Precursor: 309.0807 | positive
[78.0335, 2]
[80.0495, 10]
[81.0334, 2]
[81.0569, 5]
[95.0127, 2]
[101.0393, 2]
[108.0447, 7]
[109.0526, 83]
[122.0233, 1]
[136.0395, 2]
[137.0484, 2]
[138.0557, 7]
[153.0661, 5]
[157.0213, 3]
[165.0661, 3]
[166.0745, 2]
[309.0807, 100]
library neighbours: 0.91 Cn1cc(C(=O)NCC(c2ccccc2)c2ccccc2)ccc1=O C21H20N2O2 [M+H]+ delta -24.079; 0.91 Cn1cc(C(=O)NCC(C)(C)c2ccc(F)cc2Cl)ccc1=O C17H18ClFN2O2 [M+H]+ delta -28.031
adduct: [M+H]+
neutral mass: 308.0728
formula: C15H14ClFN2O2
groups: amide; benzene ring; pyridine; aryl fluoride; aryl chloride
smiles: Cn1cc(C(=O)NCCc2c(F)cccc2Cl)ccc1=O
instrument: Bruker timsTOF Pro 2
collision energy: stepped 20/40/60 eV
ccs: 171.6
